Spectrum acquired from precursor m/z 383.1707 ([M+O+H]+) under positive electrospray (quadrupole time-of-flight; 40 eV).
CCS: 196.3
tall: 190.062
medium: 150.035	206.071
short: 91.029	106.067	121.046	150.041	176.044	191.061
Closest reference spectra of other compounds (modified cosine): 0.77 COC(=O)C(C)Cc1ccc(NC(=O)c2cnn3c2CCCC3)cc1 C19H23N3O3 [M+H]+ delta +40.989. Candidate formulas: C20H22N4O3 (-1.9 ppm), C10H25F3N6O3S (+6.6 ppm), C21H20F2N4 (+7.9 ppm), C11H27N8O2PS (-8.2 ppm); 67 CHNOPSFCl formulas within 10 ppm. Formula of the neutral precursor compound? C20H22N4O3. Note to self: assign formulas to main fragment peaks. 190.062 C9H8N3O2+; 106.067 C7H8N+. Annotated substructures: amide, methoxy, benzene ring, pyridine, pyrrolidine, pyrazole. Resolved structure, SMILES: COc1ccc(C2CCCN2C(=O)c2cnc3c(cnn3C)c2OC)cc1.
